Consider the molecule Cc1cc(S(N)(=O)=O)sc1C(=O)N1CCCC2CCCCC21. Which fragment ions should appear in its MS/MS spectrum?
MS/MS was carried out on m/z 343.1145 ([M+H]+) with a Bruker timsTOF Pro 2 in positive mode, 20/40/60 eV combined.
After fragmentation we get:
81.0705:4 94.9954:6 122.9905:12 138.9852:2 140.9469:2 157.9495:4 158.9573:2 168.9420:2 186.9526:22 203.9794:100 343.1164:99
CCS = 179.2
